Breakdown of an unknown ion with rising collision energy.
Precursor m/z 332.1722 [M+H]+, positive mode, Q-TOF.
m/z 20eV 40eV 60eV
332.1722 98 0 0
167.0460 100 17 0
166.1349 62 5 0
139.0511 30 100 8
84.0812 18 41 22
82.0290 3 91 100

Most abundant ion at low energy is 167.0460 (C7H7N2O3+); at high energy it is 82.0290 (C4H4NO+).
{"fragments": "167.0460 C7H7N2O3+, 166.1349 C9H16N3+, 139.0511 C6H7N2O2+, 84.0812 C5H10N+, 82.0290 C4H4NO+", "formula": "C16H21N5O3", "smiles": "Cc1cnn(C2CCCN(C(=O)Cn3ccc(=O)n(C)c3=O)C2)c1"}
